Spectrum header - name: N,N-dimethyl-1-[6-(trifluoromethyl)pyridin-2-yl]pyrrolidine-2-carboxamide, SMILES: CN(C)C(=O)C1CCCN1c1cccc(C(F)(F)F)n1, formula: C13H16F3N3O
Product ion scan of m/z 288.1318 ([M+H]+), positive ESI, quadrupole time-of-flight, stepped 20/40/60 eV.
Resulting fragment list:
# BIG PEAKS [above 30% of base peak]
215.0798
# MID-SIZE PEAKS [5-30%]
146.0217 195.0733
# SMALL PEAKS [below 5%]
126.0153 173.0326 175.0622
CCS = 154.9
